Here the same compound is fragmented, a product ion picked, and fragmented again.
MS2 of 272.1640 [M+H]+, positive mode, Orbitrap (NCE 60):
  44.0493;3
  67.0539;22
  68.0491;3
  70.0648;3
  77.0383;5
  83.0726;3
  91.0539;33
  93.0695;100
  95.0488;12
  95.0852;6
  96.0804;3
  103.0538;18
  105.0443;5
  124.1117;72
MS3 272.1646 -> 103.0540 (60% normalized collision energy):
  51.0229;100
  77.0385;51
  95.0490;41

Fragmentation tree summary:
C17H22NO2+ -(C9H15NO2)-> C8H7+
Formula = C17H21NO2
Class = Alkaloids and derivatives > Tropane alkaloids
Smiles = C=C(C(=O)OC1CC2CCC(C1)N2C)c1ccccc1
Name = Atropamine (Apoatropin)
Reported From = Physochlaina alaica, Duboisia myoporoides and others
